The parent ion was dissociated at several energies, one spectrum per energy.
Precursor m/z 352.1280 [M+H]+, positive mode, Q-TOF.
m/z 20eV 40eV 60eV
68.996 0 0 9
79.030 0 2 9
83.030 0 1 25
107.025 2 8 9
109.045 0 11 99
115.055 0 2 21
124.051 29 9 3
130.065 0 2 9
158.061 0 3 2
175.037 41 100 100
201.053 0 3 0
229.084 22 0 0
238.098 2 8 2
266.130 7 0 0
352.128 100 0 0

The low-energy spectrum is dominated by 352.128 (C17H17F3N3O2+), the high-energy spectrum by 175.037 (C8H6F3O+).
1. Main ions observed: 229.084 C12H12F3O+; 175.037 C8H6F3O+; 115.055 C9H7+
2. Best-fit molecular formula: C17H16F3N3O2
3. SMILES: n1cccc(C(=O)NCC2(c3cccc(OC(F)(F)F)c3)CCC2)n1
